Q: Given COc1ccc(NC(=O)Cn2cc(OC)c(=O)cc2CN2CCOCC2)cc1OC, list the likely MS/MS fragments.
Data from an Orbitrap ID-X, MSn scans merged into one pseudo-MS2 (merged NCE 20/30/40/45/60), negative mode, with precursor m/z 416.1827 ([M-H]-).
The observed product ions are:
mz,intensity,formula
78.035,23,C5H4N-
96.045,16,C5H6NO-
122.025,30,C6H4NO2-
134.025,98,C7H4NO2-
162.020,100,C8H4NO3-
223.109,19,C11H15N2O3-
248.080,86,C12H12N2O4-
263.104,46,C13H15N2O4-
